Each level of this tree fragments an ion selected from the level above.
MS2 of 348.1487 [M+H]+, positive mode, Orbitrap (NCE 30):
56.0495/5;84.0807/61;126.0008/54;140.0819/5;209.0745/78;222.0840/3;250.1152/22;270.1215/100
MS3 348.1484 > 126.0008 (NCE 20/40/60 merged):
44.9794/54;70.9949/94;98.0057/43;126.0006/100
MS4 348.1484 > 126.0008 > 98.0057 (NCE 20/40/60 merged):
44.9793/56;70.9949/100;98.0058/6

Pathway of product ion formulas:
C16H22N5O2S+ -(C11H18N4O)-> C5H4NOS+ -(CO)-> C4H4NS+
Which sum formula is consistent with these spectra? C16H21N5O2S. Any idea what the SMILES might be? n1ccnc(N(C)C)c1OC1CCCN(C(=O)c2scnc2C)C1.
